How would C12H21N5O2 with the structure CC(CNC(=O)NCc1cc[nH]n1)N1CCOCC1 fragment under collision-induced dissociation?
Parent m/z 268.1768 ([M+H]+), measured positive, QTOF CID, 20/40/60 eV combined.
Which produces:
Ion m/z	relative abundance	assignment
268.177	250	C12H22N5O2+
181.109	467	C8H13N4O+
171.113	1000	C8H15N2O2+
145.134	85	C7H17N2O+
128.107	162	C7H14NO+
101.071	62	C4H9N2O+
98.072	62	C4H8N3+
88.076	55	C4H10NO+
81.045	452	C4H5N2+
70.066	21	C4H8N+
